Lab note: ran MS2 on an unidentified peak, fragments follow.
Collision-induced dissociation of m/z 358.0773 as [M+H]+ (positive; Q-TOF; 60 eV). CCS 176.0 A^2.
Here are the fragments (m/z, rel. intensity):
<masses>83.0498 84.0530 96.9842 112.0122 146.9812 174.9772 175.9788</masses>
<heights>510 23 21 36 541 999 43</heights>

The [M+H]+ assignment implies a neutral mass of 358.0773 - 1.0073 = 357.0700 Da.
Candidates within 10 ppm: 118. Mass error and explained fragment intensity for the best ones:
C10H12ClN9O4 -0.2 ppm, 99%
C11H15F4N5S2 -1.3 ppm, 99%
C15H14ClF2N3O3 +2.4 ppm, 99%
Both C15H14ClF2N3O3 and C10H12ClN9O4 account for the product ions equally. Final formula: C15H14ClF2N3O3 (+2.4 ppm, RDBE 9).
Proposed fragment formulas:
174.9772 C7H2ClF2O+, loss of C8H13N3O2
146.9812 C6H2ClF2+, loss of C9H13N3O3
83.0498 C5H7O+, loss of C10H8ClF2N3O2
Fragment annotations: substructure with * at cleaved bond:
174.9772 *C(=O)c1cc(F)c(Cl)cc1F
146.9812 *c1cc(F)c(Cl)cc1F
83.0498 *CC1CCOC1*
We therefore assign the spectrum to Cc1noc(C2OCCC2CNC(=O)c2cc(F)c(Cl)cc2F)n1, a compound of formula C15H14ClF2N3O3.
